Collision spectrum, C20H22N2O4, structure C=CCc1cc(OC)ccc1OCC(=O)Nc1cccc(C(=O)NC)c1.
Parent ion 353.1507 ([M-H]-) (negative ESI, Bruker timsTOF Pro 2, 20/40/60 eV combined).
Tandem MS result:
mass_to_charge <- c(148.0536, 149.0728, 150.0565, 163.0770, 203.0718, 280.1227, 295.1455, 353.1518)
intensity <- c(100, 16, 5, 19, 4, 19, 44, 28)
annotation <- c("C9H8O2-", "C8H9N2O-", "C8H8NO2-", "C10H11O2-", "C12H11O3-", "C17H16N2O2-", "C18H19N2O2-", "C20H21N2O4-")
